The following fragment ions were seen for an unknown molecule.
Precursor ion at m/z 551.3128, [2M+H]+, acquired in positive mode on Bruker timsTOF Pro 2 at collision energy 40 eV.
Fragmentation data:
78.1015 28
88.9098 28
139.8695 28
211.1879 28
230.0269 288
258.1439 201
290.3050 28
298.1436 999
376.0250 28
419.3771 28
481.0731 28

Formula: C16H21NO3
Smiles: C(=O)(NC(C)C(C)C(=O)O)C1CCc2ccccc2C1
